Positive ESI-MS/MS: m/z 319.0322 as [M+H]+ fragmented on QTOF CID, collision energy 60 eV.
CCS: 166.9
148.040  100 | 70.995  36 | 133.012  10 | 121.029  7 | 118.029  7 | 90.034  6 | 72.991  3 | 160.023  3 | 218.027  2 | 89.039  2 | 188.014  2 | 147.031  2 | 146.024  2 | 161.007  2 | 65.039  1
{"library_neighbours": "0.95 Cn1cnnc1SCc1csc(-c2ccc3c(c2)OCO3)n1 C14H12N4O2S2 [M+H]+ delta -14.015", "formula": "C13H10N4O2S2", "fragments": "121.029 C7H5O2+", "smiles": "[nH]1cnnc1SCc1csc(-c2ccc3c(c2)OCO3)n1"}
